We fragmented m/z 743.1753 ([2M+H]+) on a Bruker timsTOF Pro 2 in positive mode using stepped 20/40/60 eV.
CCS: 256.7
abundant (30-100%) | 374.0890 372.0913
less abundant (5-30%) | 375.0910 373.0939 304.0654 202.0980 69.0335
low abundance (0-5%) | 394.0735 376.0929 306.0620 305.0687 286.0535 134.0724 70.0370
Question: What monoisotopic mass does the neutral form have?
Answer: 371.0837
Question: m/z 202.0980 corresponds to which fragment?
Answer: C11H12N3O+
Question: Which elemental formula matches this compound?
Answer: C19H15ClFN3O2
Question: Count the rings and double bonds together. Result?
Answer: 13
Question: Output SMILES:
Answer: O=C(Cc1c(F)cccc1Cl)Nc1cccc(-c2noc(C3CC3)n2)c1
Question: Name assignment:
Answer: 2-(2-chloro-6-fluorophenyl)-N-[3-(5-cyclopropyl-1,2,4-oxadiazol-3-yl)phenyl]acetamide
